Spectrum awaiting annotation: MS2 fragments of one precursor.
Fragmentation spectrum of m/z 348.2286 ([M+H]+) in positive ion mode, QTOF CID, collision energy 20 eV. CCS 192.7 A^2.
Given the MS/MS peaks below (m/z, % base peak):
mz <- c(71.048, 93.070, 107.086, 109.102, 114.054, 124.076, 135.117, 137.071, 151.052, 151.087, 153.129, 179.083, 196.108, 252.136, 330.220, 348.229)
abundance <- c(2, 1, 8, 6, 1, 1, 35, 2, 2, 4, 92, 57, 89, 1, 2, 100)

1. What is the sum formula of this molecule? C19H29N3O3
2. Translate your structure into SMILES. O=C(CCCc1nc(C2CC2)no1)NC1CCOC2(CCCCC2)C1
